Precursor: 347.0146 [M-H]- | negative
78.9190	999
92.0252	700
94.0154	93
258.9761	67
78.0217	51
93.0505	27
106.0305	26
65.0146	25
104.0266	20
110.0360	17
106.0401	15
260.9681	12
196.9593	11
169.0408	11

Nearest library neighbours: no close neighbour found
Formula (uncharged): C14H13BrN4O2
Assigned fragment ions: 94.0154 C4H2N2O-, 92.0252 C4H2N3-, 78.9190 Br-, 78.0217 C4H2N2-
Indicative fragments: 78.9190 = bromide
Q: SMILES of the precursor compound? O=C1NCCN(C(=O)c2cn[nH]c2)C1c1cccc(Br)c1
Instrument: Bruker timsTOF Pro 2
Energy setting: 60 eV
Collision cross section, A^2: 176.2
